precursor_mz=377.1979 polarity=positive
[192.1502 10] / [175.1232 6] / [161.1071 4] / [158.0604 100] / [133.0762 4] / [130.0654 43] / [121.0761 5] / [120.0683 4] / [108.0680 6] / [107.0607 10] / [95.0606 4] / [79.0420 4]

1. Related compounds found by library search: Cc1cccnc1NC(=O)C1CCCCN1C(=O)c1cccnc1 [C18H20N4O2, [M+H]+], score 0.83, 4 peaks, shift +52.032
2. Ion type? [M+H]+
3. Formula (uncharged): C22H24N4O2
4. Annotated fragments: 192.1502 C11H18N3+; 175.1232 C11H15N2+; 161.1071 C10H13N2+; 158.0604 C10H8NO+; 130.0654 C9H8N+; 121.0761 C7H9N2+; 108.0680 C6H8N2+; 107.0607 C6H7N2+
5. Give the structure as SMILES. O=C(Cc1cc2ccccc2[nH]c1=O)NCC1CCN(c2ccncc2)CC1
6. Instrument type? Bruker timsTOF Pro 2
7. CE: 60 eV
8. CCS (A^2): 195.0
